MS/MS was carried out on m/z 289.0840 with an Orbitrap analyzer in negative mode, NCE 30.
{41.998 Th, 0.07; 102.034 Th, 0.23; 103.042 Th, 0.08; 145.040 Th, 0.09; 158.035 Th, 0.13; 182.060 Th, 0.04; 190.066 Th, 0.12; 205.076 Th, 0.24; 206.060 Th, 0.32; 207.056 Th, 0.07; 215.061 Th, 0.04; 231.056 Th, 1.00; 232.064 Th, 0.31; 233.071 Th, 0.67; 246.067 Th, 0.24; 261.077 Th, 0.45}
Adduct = [M-H]-
Formula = C15H10N6O
Diagnostic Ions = 41.998 = cyanate
Rdbe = 14
Groups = amide, nitrile, benzene ring
Smiles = c1(-c2cccc(NC(=O)c3cccc(C#N)c3)c2)nn[nH]n1
